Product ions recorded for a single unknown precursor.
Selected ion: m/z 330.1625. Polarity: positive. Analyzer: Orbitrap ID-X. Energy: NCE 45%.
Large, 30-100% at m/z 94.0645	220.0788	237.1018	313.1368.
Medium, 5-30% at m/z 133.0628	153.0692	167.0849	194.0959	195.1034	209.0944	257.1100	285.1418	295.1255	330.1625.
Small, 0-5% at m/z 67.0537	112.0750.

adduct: [M+H]+
formula: C18H23N3OS
groups: amide; aniline nitrogen; benzene ring; piperidine; thiazole
smiles: CCCc1sc(N2CCCC(C(N)=O)C2)nc1-c1ccccc1
